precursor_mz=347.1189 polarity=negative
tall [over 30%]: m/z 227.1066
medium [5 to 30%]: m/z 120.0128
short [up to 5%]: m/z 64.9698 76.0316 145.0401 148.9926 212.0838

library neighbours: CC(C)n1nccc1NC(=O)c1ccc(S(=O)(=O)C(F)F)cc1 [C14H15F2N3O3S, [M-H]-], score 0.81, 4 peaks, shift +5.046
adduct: [M-H]-
candidate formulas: C16H20N4O3S (+1.6 ppm), C13H24N4O3S2 (-8.1 ppm), C13H16N8O4 (-9.4 ppm); 87 CHNOPSFCl formulas within 10 ppm
formula: C16H20N4O3S
fragments: 212.0838 C12H10N3O-; 120.0128 C3H6NO2S-
smiles: O=S(=O)(NC1CC1)c1cccc(C(=O)Nc2c(C)c(C)nn2C)c1
instrument: Bruker timsTOF Pro 2
collision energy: 40 eV
ccs: 186.9
